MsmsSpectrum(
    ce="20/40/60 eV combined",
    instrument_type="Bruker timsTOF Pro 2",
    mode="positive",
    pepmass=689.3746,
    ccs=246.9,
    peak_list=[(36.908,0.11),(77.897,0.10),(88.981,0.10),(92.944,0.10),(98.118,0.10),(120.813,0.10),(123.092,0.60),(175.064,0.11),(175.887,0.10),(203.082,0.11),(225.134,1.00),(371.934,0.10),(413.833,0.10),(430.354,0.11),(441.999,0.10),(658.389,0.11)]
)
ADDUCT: [2M+H]+
FORMULA: C18H24N4O3
FRAGMENTS: 225.134 C10H17N4O2+; 203.082 C11H11N2O2+; 123.092 C7H11N2+
SMILES: CCn1cc(C2CN(C(=O)NC(C)c3cccc(O)c3)CCO2)cn1
